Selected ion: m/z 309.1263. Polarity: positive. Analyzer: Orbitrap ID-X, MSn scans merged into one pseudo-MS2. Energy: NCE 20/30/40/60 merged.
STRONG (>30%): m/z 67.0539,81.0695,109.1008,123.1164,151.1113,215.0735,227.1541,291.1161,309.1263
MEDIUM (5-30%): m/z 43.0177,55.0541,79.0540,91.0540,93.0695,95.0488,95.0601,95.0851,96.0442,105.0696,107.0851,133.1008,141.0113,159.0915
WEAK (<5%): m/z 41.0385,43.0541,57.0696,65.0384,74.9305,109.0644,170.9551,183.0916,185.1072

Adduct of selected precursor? [M+H]+
Identify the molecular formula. C15H20N2O3S
SMILES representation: CC1(C)C2CCC1(CS(=O)(=O)Nc1ccccn1)C(=O)C2
